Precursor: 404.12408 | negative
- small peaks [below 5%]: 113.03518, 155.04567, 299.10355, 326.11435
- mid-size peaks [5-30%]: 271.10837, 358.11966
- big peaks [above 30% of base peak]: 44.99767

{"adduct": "[M+HCOO]-", "neutral_mass": "359.1270", "formula": "C21H17N3O3", "fragments": "358.11966 C21H16N3O3-; 44.99767 CHO2-", "smiles": "O=C(NCc1ncccn1)c1ccc2c(c1)CC(c1ccccc1)OC2=O", "name": "1-oxo-3-phenyl-N-[(pyrimidin-2-yl)methyl]-3,4-dihydro-1H-2-benzopyran-6-carboxamide", "instrument": "Orbitrap ID-X", "collision_energy": "NCE 15"}
